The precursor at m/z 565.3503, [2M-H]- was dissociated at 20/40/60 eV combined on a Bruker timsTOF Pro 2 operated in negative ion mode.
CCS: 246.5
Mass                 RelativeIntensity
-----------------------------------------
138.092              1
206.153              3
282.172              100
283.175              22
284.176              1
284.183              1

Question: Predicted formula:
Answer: C15H25NO4
Question: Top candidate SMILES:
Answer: COCCC1(C(=O)N2CCC(C(=O)O)CC2)CCCC1
Question: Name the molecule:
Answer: 1-[1-(2-methoxyethyl)cyclopentanecarbonyl]piperidine-4-carboxylic acid
